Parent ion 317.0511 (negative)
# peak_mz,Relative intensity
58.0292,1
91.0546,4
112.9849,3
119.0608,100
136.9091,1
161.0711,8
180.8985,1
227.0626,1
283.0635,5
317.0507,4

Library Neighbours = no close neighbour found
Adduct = [M-H]-
Neutral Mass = 318.0594
Formula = C16H15ClN2OS
Fragments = 161.0711 C9H9N2O-; 119.0608 C7H7N2-; 91.0546 C7H7-
Groups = amide; thioether; benzene ring; aryl chloride
Smiles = O=C(CSCc1ccc(Cl)cc1)NN=Cc1ccccc1
Instrument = Orbitrap ID-X
Collision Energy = NCE 20%
